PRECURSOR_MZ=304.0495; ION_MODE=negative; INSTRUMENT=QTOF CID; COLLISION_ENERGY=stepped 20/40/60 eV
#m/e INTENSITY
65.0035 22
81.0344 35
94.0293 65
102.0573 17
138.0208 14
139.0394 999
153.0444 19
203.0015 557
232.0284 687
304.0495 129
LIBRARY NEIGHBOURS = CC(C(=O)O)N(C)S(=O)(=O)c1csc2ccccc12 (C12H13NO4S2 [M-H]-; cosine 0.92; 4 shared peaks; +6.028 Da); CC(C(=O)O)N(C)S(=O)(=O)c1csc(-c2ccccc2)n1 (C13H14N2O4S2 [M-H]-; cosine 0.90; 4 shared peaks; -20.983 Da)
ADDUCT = [M-H]-
CANDIDATE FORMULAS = C11H15NO7S (-0.5 ppm), C9H13Cl2N7O (+3.0 ppm), C7H17ClN3O6P (+8.0 ppm); 58 CHNOPSFCl formulas within 10 ppm
FORMULA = C11H15NO7S
FRAGMENTS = 232.0284 C8H10NO5S-, 203.0015 C7H7O5S-, 139.0394 C7H7O3-, 81.0344 C5H5O-
SMILES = c1(C(=O)OC)cc(S(=O)(=O)N(C)C(C)C(=O)O)oc1C
